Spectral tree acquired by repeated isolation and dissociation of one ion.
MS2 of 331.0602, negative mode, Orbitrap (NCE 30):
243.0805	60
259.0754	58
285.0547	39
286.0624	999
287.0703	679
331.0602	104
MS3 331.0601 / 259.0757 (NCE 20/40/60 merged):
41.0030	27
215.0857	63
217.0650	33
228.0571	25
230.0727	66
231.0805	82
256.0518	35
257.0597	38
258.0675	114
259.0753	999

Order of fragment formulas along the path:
C20H11O5-, minus C2O3 gives C18H11O2-
Q: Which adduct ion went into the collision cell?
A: [M-H]-
Q: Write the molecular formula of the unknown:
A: C20H12O5
Q: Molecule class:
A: 1-benzopyrans
Q: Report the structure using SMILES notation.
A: O=C1OC2(c3ccc(O)cc3Oc3cc(O)ccc32)c2ccccc21
Q: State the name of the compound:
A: fluorescein
